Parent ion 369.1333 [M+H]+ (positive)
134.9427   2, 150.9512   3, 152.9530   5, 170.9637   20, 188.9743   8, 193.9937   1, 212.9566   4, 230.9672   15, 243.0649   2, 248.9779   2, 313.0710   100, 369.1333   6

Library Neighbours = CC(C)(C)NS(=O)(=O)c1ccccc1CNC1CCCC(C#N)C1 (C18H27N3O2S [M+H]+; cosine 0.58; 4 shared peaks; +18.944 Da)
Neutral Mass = 368.1260
Candidate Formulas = C21H20O6 (+0.1 ppm), C11H18F2N6O6 (+1.2 ppm), C22H24OS2 (-2.3 ppm); 57 CHNOPSFCl formulas within 5 ppm
Formula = C21H20O6
Fragments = 313.0710 C17H13O6+
Np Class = Shikimates and Phenylpropanoids > Flavonoids
Smiles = COc1ccc(-c2oc3c4c(cc(O)c3c(=O)c2O)OC(C)(C)CC4)cc1
Name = Anhydroicaritin
Instrument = Orbitrap ID-X
Collision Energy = NCE 45
